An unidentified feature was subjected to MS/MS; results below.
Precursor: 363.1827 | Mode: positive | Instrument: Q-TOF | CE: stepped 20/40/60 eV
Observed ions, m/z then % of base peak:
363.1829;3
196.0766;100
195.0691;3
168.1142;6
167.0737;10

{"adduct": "[M+H]+", "neutral_mass": "362.1743", "precursor_ion": "C21H23N4O2+", "fragments": "196.0766 C13H10NO+, 168.1142 C8H14N3O+, 167.0737 C12H9N+", "formula": "C21H22N4O2", "rdbe": "13", "groups": "amide, aniline nitrogen, benzene ring, morpholine, pyrazole", "smiles": "O=C(c1ccccc1Nc1ccccc1)N1CCOC(Cn2cccn2)C1", "name": "N-phenyl-2-{2-[(1H-pyrazol-1-yl)methyl]morpholine-4-carbonyl}aniline"}
